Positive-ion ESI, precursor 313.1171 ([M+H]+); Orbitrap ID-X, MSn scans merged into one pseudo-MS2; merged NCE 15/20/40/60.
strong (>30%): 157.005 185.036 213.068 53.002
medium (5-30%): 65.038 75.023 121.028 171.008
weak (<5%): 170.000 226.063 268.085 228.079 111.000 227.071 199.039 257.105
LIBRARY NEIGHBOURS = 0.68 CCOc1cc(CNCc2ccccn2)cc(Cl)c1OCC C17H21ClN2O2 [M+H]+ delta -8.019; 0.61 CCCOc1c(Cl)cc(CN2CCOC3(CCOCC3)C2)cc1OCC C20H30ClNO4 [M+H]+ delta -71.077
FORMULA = C12H17ClN6O2
FRAGMENTS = 228.079 C11H15ClNO2+; 226.063 C11H13ClNO2+; 213.068 C11H14ClO2+; 185.036 C9H10ClO2+
SMILES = CCOc1cc(CNn2nnnc2N)cc(Cl)c1OCC
